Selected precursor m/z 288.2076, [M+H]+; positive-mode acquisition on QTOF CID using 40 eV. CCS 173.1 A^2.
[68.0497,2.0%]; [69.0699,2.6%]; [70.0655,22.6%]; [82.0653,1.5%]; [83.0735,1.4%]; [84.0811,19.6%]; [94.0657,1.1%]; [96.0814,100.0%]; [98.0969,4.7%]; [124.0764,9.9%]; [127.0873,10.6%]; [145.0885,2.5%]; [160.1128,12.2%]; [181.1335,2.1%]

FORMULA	C17H25N3O
FRAGMENTS	160.1128 C11H14N+; 127.0873 C6H11N2O+; 96.0814 C6H10N+; 84.0811 C5H10N+; 70.0655 C4H8N+
DIAGNOSTIC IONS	84.0811 = tetrahydropyridinium (piperidine type)
SMILES	C=CCNC(=O)CN1CCC(Nc2ccc(C)cc2)CC1
